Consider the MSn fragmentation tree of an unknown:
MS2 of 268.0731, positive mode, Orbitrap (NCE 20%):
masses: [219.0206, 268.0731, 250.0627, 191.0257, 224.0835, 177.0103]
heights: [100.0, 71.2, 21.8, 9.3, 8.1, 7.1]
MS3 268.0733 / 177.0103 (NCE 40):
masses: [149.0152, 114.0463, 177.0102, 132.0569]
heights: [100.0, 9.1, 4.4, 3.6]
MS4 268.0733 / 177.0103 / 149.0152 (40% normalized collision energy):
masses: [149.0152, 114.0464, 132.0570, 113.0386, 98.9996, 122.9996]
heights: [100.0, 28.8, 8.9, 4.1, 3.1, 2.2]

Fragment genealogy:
C13H15ClNO3+, minus C3H9NO2 gives C10H6ClO+, minus CO gives C9H6Cl+
Adduct	[M+H]+
Formula	C13H14ClNO3
Smiles	CN1C(=O)CCC(C(=O)O)C1c1cccc(Cl)c1
Name	2-(3-chlorophenyl)-1-methyl-6-oxopiperidine-3-carboxylic acid
